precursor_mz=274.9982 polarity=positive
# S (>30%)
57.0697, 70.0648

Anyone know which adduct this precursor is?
[M+Na]+
Formula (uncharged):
C11H8O5S
Which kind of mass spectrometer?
Orbitrap ID-X
CE:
NCE 60%
